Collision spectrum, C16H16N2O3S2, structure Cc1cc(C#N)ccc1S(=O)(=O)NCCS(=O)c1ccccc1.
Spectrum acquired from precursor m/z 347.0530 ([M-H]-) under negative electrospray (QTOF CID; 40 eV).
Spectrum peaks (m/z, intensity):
Intense (over 30%): 93.0347, 125.0070 [C6H5OS-], 130.0669. Moderate (5 to 30%): 97.0119 [C5H5S-], 116.0507 [C8H6N-], 123.9989 [C6H4OS-], 131.0654. Faint (up to 5%): 64.9706 [HO2S-].
